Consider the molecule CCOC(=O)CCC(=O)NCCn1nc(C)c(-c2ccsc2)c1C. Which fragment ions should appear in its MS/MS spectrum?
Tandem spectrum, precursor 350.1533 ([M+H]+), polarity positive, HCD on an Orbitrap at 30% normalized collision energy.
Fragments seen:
98.060 4 C5H8NO+
126.055 55 C6H8NO2+
172.097 100 C8H14NO3+
179.064 7 C9H11N2S+
205.080 7 C11H13N2S+
222.106 6 C11H16N3S+
304.112 12 C15H18N3O2S+
350.154 12 C17H24N3O3S+
